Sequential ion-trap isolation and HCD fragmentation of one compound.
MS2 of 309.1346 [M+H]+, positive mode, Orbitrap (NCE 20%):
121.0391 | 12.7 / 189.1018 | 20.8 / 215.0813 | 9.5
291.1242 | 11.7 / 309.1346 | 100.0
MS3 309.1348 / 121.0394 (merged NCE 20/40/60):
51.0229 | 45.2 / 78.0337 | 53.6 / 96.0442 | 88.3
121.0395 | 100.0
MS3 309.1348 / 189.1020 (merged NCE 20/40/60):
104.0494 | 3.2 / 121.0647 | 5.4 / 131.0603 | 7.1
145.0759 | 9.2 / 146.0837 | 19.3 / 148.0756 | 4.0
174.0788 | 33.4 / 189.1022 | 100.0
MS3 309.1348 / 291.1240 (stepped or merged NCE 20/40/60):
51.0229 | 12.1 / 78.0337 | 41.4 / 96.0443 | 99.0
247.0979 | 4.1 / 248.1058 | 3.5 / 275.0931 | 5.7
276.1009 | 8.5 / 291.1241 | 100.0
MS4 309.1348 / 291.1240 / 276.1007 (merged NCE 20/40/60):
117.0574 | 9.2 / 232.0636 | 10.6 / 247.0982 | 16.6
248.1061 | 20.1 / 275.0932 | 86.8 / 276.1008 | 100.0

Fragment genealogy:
C17H17N4O2+, minus C11H12N2O gives C6H5N2O+
C17H17N4O2+, minus C6H4N2O gives C11H13N2O+
C17H17N4O2+, minus H2O gives C17H15N4O+, minus CH3 gives C16H12N4O+
FORMULA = C17H16N4O2
SMILES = COc1ccc(-c2cc(C(=O)Nc3ccccn3)n(C)n2)cc1
NAME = EiM08-38451
